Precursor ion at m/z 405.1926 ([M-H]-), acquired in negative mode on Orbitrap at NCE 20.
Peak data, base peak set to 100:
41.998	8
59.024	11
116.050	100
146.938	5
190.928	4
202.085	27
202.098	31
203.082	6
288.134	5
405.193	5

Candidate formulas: C20H30ClF3N2O (0.0 ppm), C23H26N4O3 (-1.5 ppm), C19H35Cl2F3O (-4.5 ppm); 50 CHNOPSFCl formulas within 5 ppm
Predicted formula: C23H26N4O3
Label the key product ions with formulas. 202.098 C11H12N3O-, 116.050 C8H6N-, 59.024 CH3N2O-
Substructure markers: 41.998 = cyanate
What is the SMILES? O=C(NCCn1ccc2ccccc21)NC1CC(=O)N(c2ccc(OCC)cc2)C1
